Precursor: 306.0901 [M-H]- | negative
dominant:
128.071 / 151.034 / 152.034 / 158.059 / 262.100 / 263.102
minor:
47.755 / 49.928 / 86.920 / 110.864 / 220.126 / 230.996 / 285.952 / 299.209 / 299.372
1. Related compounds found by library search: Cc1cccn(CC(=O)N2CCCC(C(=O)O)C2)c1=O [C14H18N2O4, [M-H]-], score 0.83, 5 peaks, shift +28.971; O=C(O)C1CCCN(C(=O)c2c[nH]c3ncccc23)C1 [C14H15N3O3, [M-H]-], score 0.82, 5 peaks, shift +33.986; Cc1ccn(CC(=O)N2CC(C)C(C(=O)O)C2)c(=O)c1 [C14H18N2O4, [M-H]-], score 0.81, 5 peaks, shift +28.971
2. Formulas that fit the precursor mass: C16H18ClNO3 (-0.5 ppm), C15H15F2N3S (+6.2 ppm), C11H14N7O2P (+8.8 ppm); 47 CHNOPSFCl formulas within 10 ppm
3. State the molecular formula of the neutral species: C16H18ClNO3
4. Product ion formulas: 262.100 C15H17ClNO-, 158.059 C10H8NO-, 128.071 C6H10NO2-
5. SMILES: CC1(C(=O)O)CCN(C(=O)C2(c3cccc(Cl)c3)CC2)C1
6. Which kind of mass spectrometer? Bruker timsTOF Pro 2
7. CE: 40 eV
8. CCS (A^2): 185.7
